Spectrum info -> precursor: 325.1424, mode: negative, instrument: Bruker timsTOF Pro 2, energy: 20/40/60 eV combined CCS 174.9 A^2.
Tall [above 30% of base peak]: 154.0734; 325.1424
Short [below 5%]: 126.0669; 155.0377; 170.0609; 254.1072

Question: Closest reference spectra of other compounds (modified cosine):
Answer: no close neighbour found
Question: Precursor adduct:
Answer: [M-H]-
Question: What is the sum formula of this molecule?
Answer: C16H18N6O2
Question: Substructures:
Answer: amide, benzene ring, indole, morpholine
Question: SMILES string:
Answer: c1cccc2c1c(CC(=O)N1CCOC(c3nnn[nH]3)C1)cn2C
